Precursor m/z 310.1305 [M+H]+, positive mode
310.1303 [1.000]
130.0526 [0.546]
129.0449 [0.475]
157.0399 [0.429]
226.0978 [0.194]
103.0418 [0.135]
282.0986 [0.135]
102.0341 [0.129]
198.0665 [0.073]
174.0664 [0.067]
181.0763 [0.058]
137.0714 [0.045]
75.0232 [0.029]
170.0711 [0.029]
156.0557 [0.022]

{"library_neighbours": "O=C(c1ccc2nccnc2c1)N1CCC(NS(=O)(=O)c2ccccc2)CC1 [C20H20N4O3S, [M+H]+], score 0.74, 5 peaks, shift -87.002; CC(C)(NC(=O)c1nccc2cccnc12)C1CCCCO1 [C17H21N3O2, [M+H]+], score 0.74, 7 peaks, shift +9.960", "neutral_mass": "309.1226", "candidate_formulas": "C16H15N5O2 (+2.1 ppm), C11H21FN3O4P (-6.9 ppm), C14H25Cl2NO2 (-9.7 ppm); 32 CHNOPSFCl formulas within 10 ppm", "formula": "C16H15N5O2", "fragments": "282.0986 C14H12N5O2+, 226.0978 C13H12N3O+, 198.0665 C11H8N3O+, 174.0664 C9H8N3O+, 157.0399 C9H5N2O+, 137.0714 C7H9N2O+, 130.0526 C8H6N2+, 129.0449 C8H5N2+", "smiles": "Cc1nc(C2(NC(=O)c3ccnc4ccncc34)CCC2)no1", "name": "N-[1-(5-methyl-1,2,4-oxadiazol-3-yl)cyclobutyl]-1,6-naphthyridine-4-carboxamide", "instrument": "Bruker timsTOF Pro 2", "collision_energy": "20/40/60 eV combined"}
